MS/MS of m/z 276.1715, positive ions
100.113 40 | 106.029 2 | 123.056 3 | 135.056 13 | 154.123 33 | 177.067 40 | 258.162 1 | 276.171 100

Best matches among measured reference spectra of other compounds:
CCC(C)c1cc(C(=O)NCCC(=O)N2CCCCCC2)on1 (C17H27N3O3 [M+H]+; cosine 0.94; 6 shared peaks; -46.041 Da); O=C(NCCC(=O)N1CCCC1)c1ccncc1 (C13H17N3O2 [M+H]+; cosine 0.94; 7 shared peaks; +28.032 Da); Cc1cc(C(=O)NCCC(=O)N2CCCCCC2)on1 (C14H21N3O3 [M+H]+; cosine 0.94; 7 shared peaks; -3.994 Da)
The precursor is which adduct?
[M+H]+
Formula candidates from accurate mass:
C15H21N3O2 (+3.1 ppm), C14H26ClNO2 (-3.6 ppm), C10H22ClN7 (+6.2 ppm), C10H21F4N3O (+7.8 ppm); 9 CHNOPSFCl formulas within 10 ppm
Write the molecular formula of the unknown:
C15H21N3O2
Peak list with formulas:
177.067 C9H9N2O2+, 154.123 C9H16NO+, 135.056 C7H7N2O+, 100.113 C6H14N+
Structural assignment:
CC1(C)CCN(C(=O)CCNC(=O)c2ccncc2)C1
MS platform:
Bruker timsTOF Pro 2
Collision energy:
20 eV
CCS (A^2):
178.0
